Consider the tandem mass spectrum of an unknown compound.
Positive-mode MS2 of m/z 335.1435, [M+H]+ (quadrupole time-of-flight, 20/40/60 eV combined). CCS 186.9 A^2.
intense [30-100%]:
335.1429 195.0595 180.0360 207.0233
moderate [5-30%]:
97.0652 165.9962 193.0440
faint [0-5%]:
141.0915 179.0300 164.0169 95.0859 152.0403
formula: C17H22N2O3S
smiles: COc1cc2nc(C)sc2cc1NC(=O)CCC1CCCOC1
